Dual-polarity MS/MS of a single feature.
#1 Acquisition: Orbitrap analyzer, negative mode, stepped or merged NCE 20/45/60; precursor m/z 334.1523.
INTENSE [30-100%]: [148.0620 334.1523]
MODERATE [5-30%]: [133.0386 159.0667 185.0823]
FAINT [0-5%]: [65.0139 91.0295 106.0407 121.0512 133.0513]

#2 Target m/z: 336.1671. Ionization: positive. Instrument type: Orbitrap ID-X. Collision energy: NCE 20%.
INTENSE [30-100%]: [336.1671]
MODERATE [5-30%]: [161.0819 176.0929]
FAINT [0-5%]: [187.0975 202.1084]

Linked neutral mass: 335.1596 from 334.1523 as [M-H]-, 335.1598 from 336.1671 as [M+H]+
Formula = C16H17N9
Fragments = from the [M-H]- precursor, 185.0823 C10H9N4-; 159.0667 C8H7N4-; 148.0620 C6H6N5-; 133.0386 C5H3N5-; 121.0512 C5H5N4-
Smiles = Cn1cnc2c(N3CCN(c4ncnc5cc[nH]c45)CC3)ncnc21
